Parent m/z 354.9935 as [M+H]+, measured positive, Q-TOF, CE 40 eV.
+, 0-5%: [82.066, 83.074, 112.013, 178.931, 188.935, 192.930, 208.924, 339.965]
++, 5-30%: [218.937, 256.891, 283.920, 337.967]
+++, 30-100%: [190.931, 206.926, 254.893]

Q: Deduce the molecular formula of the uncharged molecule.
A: C11H13BrF2N2O2S
Q: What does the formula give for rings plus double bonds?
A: 5
Q: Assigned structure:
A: NC1CCN(S(=O)(=O)c2cc(Br)c(F)cc2F)CC1
Q: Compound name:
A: 1-(5-bromo-2,4-difluorobenzenesulfonyl)piperidin-4-amine
